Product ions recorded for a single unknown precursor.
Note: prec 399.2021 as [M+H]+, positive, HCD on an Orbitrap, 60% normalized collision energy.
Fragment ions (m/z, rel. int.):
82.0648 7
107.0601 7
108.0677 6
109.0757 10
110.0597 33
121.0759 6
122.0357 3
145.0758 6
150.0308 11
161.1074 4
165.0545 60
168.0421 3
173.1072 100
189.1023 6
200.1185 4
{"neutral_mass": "398.1954", "precursor_ion": "C21H27N4O4+", "fragments": "173.1072 C11H13N2+, 165.0545 C9H9O3+, 110.0597 C6H8NO+, 109.0757 C6H9N2+, 107.0601 C6H7N2+", "formula": "C21H26N4O4", "rdbe": "11", "groups": "amide, methoxy, aniline nitrogen, benzene ring, pyridine, piperidine", "smiles": "c1(N2CCC(C(N)=O)CC2)ncccc1CNC(=O)c1c(OC)cccc1OC"}
